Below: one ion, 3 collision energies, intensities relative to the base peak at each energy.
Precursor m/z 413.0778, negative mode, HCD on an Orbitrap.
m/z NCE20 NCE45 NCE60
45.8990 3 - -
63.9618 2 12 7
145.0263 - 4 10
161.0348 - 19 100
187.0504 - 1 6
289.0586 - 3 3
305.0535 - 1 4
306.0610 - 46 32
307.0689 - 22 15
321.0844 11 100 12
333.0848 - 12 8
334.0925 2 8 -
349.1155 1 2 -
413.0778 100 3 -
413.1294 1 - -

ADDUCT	[M-H]-
FRAGMENTS	333.0848 C17H12F3N2O2-; 321.0844 C16H12F3N2O2-; 63.9618 O2S-
FORMULA	C18H17F3N2O4S
SMILES	COc1ccc(N2CCCS2(=O)=O)cc1NC(=O)c1cccc(C(F)(F)F)c1
